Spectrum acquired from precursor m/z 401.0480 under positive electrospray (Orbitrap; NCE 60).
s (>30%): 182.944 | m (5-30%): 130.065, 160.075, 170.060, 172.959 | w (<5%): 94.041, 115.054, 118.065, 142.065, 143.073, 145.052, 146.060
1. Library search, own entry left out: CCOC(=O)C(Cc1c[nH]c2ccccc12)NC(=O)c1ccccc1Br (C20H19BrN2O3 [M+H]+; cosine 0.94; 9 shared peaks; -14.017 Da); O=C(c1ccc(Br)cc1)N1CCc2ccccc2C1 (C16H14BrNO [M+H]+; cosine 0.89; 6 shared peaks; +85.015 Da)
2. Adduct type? [M+H]+
3. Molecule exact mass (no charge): 400.0423
4. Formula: C19H17BrN2O3
5. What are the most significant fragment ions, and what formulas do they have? 182.944 C7H4BrO+, 170.060 C11H8NO+, 160.075 C10H10NO+, 130.065 C9H8N+
6. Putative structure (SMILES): COC(=O)C(Cc1c[nH]c2ccccc12)NC(=O)c1ccc(Br)cc1
